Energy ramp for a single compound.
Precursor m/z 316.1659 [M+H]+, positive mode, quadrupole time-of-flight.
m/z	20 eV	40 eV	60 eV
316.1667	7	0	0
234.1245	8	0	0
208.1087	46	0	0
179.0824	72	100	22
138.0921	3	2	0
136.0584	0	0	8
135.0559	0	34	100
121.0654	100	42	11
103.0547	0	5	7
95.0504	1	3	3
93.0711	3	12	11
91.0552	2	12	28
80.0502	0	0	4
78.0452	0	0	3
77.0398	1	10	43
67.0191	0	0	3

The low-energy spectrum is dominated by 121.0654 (C8H9O+), the high-energy spectrum by 135.0559 (C7H7N2O+).
Question: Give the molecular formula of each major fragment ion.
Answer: 208.1087 C10H14N3O2+; 179.0824 C9H11N2O2+; 135.0559 C7H7N2O+; 121.0654 C8H9O+; 93.0711 C7H9+; 91.0552 C7H7+; 77.0398 C6H5+
Question: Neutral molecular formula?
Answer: C17H21N3O3
Question: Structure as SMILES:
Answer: CC1Cc2c(C(=O)N3CCCc4occc4C3)n[nH]c2C(C)O1
